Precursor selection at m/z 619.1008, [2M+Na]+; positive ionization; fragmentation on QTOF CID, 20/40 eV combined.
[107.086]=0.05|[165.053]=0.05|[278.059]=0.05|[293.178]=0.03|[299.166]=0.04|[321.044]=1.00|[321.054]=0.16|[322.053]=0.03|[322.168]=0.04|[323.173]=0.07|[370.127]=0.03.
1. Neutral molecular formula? C13H9F3N2O3
2. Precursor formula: C26H18F6N4NaO6+
